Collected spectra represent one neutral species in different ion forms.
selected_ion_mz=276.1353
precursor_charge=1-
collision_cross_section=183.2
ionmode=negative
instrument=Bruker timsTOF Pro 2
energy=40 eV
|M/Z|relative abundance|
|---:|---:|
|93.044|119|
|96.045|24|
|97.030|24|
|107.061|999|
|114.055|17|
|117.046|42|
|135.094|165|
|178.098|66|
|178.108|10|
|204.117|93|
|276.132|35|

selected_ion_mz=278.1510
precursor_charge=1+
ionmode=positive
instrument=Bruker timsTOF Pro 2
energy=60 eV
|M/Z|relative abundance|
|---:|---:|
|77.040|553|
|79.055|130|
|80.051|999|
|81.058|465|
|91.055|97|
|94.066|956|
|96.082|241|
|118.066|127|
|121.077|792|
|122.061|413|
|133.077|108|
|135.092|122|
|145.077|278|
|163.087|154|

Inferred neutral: 277.1426 from 276.1353 as [M-H]-, 277.1437 from 278.1510 as [M+H]+
What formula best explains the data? C14H19N3O3
Which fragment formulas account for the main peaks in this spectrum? from the [M+H]+ precursor, 163.087 C9H11N2O+; 145.077 C9H9N2+; 121.077 C7H9N2+; 81.058 C5H7N+; 80.051 C5H6N+
Structural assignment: Cc1ncc(C(=O)NC2CC(C(=O)O)C2)c(C(C)C)n1
